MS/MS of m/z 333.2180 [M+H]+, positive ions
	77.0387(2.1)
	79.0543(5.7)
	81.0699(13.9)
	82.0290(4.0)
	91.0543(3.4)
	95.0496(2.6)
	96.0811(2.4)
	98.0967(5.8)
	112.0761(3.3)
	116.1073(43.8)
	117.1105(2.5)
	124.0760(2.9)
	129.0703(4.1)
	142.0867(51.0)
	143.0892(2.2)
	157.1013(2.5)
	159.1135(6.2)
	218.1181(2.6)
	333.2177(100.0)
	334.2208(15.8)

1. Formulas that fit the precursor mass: C19H28N2O3 (+2.2 ppm), C9H26F2N8O3 (+3.4 ppm), C17H25FN6 (-5.3 ppm), C17H27F3N2O (+9.6 ppm), C24H28O (-9.9 ppm); 19 CHNOPSFCl formulas within 10 ppm
2. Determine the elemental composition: C19H28N2O3
3. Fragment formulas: 142.0867 C7H12NO2+; 116.1073 C6H14NO+; 81.0699 C6H9+
4. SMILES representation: CC1CN(C(=O)NCC2(c3ccccc3)CCOCC2)CC1CO
5. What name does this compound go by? (3S,4S)-3-(hydroxymethyl)-4-methyl-N-[(4-phenyloxan-4-yl)methyl]pyrrolidine-1-carboxamide
6. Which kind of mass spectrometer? Bruker timsTOF Pro 2
7. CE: 20/40/60 eV combined
8. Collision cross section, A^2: 182.1
